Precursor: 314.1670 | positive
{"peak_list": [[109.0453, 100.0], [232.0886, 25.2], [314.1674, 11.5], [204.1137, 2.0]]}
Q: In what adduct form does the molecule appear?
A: [M+H]+
Q: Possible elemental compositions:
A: C18H20FN3O (+2.2 ppm), C11H28N3O3PS (+2.6 ppm), C10H19N9O3 (-4.3 ppm), C13H29ClNO3P (+7.6 ppm), C15H24FN3OS (-8.6 ppm); 27 CHNOPSFCl formulas within 10 ppm
Q: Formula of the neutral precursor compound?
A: C18H20FN3O
Q: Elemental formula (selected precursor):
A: C18H21FN3O+
Q: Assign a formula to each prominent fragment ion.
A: 232.0886 C12H11FN3O+, 109.0453 C7H6F+
Q: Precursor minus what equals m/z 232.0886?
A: C6H10
Q: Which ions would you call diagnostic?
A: 109.0453 = fluorobenzyl
Q: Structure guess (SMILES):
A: C1CCCC(N(Cc2ccccc2F)C(=O)c2cnccn2)C1
Q: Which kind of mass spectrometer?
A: Bruker timsTOF Pro 2
Q: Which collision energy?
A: 20 eV
Q: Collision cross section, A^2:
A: 168.2
